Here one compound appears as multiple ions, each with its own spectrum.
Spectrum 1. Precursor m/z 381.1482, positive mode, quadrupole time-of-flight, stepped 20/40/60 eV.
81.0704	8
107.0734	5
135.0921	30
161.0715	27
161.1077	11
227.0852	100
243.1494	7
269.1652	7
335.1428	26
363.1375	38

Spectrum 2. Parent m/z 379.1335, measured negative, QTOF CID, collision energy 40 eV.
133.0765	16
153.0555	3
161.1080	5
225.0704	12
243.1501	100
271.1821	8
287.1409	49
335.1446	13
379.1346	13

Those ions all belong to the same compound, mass 380.1409 from 381.1482 as [M+H]+; 380.1408 from 379.1335 as [M-H]-.
{"formula": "C18H24N2O5S", "fragments": "from the [M-H]- precursor, 335.1446 C17H23N2O3S-, 287.1409 C16H19N2O3-, 243.1501 C15H19N2O-, 225.0704 C10H13N2O2S-, 133.0765 C8H9N2-", "smiles": "Cc1ccc(NC(=O)C2CCCC(C(=O)O)C2)cc1N1CCCS1(=O)=O", "name": "3-{[3-(1,1-dioxo-1lambda6,2-thiazolidin-2-yl)-4-methylphenyl]carbamoyl}cyclohexane-1-carboxylic acid"}
